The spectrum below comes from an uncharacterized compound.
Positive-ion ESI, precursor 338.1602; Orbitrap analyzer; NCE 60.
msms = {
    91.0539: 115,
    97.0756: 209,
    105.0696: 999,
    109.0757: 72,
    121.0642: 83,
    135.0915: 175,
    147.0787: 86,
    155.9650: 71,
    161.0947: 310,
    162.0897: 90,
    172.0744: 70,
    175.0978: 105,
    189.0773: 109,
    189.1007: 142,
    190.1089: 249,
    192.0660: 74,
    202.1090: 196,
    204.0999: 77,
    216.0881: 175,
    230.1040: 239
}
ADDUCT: [M+H]+
FORMULA: C18H19N5O2
SMILES: Cc1cc(C)n(-c2cc(NC(=O)COc3ccccc3C)ncn2)n1
